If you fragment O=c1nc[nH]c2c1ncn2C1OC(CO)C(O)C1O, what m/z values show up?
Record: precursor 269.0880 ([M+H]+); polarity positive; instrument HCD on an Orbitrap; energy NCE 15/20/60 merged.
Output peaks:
dominant [above 30% of base peak]: 137.0458 [C5H5N4O+]
intermediate [5-30%]: 110.0348, 119.0352 [C5H3N4+]
minor [below 5%]: 55.0290, 94.0398
